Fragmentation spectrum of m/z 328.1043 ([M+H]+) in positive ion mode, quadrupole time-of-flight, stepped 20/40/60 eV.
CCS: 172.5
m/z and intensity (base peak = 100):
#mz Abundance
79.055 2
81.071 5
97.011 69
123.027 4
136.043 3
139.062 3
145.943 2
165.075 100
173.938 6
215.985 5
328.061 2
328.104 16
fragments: 165.075 C10H13S+, 97.011 C5H5S+, 81.071 C6H9+
formula: C15H21NO3S2
rdbe: 6
groups: amide, thiophene
smiles: CS(=O)(=O)C1CN(C(=O)C2(c3cccs3)CCCCC2)C1
name: 3-methanesulfonyl-1-[1-(thiophen-2-yl)cyclohexanecarbonyl]azetidine
